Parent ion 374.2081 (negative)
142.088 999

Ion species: [M-H]-. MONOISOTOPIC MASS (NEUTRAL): 375.2158. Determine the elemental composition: C20H29N3O4. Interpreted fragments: 142.088 C7H12NO2-. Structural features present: carboxylic acid, urea, pyridine, piperidine. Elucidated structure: O=C(O)CC1CCCN(C(=O)NCc2ccc(OC3CCCCC3)nc2)C1. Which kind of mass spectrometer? Bruker timsTOF Pro 2. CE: 40 eV. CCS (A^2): 211.3.
